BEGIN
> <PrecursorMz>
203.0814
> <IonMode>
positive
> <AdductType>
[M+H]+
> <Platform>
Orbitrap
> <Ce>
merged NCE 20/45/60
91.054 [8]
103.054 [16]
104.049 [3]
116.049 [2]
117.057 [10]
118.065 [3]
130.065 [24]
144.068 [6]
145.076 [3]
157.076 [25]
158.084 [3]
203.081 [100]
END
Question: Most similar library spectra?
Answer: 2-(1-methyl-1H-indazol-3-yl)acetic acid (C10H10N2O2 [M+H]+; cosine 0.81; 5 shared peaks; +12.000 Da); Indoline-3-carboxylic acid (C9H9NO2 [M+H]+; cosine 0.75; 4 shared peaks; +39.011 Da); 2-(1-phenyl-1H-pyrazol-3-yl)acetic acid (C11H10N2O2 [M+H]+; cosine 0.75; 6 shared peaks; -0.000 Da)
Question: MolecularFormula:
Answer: C11H10N2O2
Question: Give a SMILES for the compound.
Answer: O=C(O)Cn1cncc1-c1ccccc1
